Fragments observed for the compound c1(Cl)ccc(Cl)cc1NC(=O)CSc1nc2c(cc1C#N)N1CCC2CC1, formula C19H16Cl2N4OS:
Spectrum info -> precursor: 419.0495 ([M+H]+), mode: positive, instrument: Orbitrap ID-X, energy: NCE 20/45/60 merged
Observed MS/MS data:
BEGIN PEAKS
169.063	73
170.071	15
171.079	17
188.027	29
189.035	9
201.035	15
202.043	100
204.059	34
217.067	6
230.038	33
230.074	23
419.050	66
END PEAKS
